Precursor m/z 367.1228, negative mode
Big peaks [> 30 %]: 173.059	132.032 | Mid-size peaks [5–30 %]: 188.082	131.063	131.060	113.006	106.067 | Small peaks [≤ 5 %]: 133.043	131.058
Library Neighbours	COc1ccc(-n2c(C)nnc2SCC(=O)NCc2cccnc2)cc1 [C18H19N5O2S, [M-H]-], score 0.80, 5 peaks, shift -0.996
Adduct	[M-H]-
Neutral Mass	368.1307
Formula	C19H20N4O2S
Smiles	COc1ccc(-n2c(C)nnc2SCC(=O)Nc2ccc(C)cc2)cc1
Name	2-{[4-(4-methoxyphenyl)-5-methyl-4H-1,2,4-triazol-3-yl]sulfanyl}-N-(4-methylphenyl)acetamide
Instrument	Bruker timsTOF Pro 2
Collision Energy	60 eV
Ccs	185.4
